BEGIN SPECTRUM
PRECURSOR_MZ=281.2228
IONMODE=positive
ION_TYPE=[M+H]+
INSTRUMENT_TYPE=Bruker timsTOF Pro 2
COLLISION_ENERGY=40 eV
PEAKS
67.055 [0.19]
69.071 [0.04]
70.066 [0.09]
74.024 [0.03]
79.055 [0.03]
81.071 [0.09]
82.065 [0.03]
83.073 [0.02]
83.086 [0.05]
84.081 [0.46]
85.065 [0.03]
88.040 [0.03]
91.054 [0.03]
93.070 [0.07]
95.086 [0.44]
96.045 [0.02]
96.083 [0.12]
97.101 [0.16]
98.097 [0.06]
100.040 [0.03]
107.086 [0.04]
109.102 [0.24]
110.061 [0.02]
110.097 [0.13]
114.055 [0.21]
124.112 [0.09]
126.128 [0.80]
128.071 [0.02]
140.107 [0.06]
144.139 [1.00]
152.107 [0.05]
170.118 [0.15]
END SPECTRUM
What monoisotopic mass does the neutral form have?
280.2151
Molecular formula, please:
C16H28N2O2
What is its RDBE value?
4
What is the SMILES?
CCC1(CO)CCN(C(=O)NCC2=CCCCC2)CC1
Any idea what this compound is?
N-[(cyclohex-1-en-1-yl)methyl]-4-ethyl-4-(hydroxymethyl)piperidine-1-carboxamide
